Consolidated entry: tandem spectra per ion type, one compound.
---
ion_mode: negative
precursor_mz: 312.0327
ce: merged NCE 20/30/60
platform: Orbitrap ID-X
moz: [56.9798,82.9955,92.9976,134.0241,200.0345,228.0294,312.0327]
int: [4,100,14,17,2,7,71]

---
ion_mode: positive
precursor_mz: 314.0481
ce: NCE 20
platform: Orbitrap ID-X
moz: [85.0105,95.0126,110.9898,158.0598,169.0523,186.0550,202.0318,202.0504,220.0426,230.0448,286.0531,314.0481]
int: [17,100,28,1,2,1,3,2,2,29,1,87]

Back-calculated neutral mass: 313.0400 from 312.0327 as [M-H]-; 313.0408 from 314.0481 as [M+H]+.
Formula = C16H11NO4S
Fragments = from the [M+H]+ precursor, 230.0448 C12H8NO4+, 202.0318 C11H8NOS+, 110.9898 C5H3OS+, 95.0126 C5H3O2+, 85.0105 C4H5S+
Smiles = c1(C(=O)Oc2cccc(NC(=O)c3cccs3)c2)ccco1
